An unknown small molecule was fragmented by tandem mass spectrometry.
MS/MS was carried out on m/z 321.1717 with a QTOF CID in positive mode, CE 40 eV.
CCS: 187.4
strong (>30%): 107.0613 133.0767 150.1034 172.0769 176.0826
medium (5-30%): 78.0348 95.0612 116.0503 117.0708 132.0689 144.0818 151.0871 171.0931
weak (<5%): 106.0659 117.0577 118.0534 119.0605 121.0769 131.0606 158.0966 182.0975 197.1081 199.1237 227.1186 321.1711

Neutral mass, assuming [M+H]+: 321.1717 - 1.0073 = 320.1644 Da.
10 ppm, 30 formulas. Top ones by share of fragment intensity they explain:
C16H21FN4O2 -1.3 ppm, 100%
C19H20N4O +2.2 ppm, 100%
C16H24N4OS -8.3 ppm, 100%
Fragment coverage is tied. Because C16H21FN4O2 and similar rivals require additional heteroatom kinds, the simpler C19H20N4O is chosen (+2.2 ppm; RDBE 12).
Which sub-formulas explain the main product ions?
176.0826 C9H10N3O+, loss of C10H11N
172.0769 C11H10NO+, loss of C8H11N3
171.0931 C11H11N2+, loss of C8H10N2O
150.1034 C8H12N3+, loss of C11H9NO
144.0818 C10H10N+, loss of C9H11N3O
133.0767 C8H9N2+, loss of C11H12N2O
107.0613 C6H7N2+, loss of C13H14N2O
95.0612 C5H7N2+, loss of C14H14N2O
78.0348 C5H4N+, loss of C14H17N3O
Fragment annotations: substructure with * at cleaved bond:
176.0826 *C(=O)NC1CN(c2ccccn2)C1
172.0769 *C(=O)c1cc2c(CC)cccc2[nH]1
150.1034 *NC1CN(c2ccccn2)C1
144.0818 *c1cc2c(CC)cccc2[nH]1
Match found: C19H20N4O / CCc1cccc2[nH]c(C(=O)NC3CN(c4ccccn4)C3)cc12
